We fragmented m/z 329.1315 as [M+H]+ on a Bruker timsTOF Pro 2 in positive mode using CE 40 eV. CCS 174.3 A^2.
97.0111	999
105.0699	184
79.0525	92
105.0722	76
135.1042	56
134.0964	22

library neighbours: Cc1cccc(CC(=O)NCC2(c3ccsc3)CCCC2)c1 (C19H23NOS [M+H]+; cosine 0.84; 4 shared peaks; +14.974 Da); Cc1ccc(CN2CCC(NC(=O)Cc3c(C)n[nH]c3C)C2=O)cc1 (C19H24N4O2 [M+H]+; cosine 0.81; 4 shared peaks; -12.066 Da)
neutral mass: 328.1245
formula: C18H20N2O2S
fragments: 135.1042 C9H13N+; 105.0699 C8H9+; 97.0111 C5H5S+; 79.0525 C6H7+
smiles: C1CC(=O)NC1C(=O)N(CCc1ccccc1)Cc1cccs1
